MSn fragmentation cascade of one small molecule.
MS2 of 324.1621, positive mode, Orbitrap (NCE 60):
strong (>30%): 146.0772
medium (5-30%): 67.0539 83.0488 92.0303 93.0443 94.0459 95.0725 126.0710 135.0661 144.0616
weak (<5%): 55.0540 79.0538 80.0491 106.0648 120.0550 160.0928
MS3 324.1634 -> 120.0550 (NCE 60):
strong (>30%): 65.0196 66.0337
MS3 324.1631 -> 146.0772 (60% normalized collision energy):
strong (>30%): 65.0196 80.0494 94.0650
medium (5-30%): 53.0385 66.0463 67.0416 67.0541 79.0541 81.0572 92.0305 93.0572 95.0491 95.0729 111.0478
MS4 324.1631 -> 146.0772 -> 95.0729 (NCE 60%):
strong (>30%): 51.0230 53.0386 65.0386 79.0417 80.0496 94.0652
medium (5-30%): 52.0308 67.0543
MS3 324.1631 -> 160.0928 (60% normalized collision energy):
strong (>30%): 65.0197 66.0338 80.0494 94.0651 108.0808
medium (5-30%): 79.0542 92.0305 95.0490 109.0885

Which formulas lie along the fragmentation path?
C15H20F2N5O+ -(C8H10N4O)-> C7H10F2N+ -(CHF2)-> C6H9N+
C15H20F2N5O+ -(C7H8N4O)-> C8H12F2N+
Ionized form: [M+H]+. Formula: C15H19F2N5O. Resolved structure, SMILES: Cc1cncnc1-c1noc(CC2CCN(CC(F)F)CC2)n1.
